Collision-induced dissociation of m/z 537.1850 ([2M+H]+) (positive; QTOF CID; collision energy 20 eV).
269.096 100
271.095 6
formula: C12H16N2O3S
